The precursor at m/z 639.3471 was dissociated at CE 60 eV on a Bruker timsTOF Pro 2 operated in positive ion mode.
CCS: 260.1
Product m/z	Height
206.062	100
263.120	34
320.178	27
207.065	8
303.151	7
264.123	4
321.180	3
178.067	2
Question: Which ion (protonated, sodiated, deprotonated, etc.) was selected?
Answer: [2M+H]+
Question: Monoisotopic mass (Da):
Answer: 319.1696
Question: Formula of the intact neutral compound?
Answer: C17H22FN3O2
Question: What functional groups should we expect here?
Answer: amide, lactam, secondary amine, benzene ring, piperazine, aryl fluoride
Question: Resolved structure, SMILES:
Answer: CC1CN(C(=O)c2cc(N3CCCC3=O)ccc2F)CC(C)N1
